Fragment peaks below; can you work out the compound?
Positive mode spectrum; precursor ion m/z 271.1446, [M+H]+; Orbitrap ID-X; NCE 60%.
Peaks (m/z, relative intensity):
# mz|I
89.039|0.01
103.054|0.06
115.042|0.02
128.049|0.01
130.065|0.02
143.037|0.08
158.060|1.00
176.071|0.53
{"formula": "C16H18N2O2", "smiles": "COc1ccc2nc(C(=O)N3CCCCC3)ccc2c1"}
